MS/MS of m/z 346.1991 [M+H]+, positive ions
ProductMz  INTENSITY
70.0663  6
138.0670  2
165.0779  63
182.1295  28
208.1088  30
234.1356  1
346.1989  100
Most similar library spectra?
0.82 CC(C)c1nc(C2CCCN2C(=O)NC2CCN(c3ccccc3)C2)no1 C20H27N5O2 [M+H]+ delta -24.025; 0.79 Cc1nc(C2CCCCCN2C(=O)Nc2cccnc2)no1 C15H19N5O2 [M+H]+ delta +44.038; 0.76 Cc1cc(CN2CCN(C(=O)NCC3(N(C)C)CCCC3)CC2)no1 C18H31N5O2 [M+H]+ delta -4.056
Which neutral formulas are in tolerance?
C18H26F3NO2 (+0.8 ppm), C16H23N7O2 (+1.5 ppm), C12H28FN3O7 (+2.0 ppm), C18H32ClNOS (+7.3 ppm); 33 CHNOPSFCl formulas within 10 ppm
Formula:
C16H23N7O2
Annotate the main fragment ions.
208.1088 C10H14N3O2+; 182.1295 C9H16N3O+; 165.0779 C7H9N4O+; 70.0663 C4H8N+
Connectivity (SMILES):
CC(C)c1nc(C2CCCN2C(=O)Nc2cnc(N(C)C)nc2)no1
MS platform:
Bruker timsTOF Pro 2
Energy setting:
20 eV
CCS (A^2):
189.1
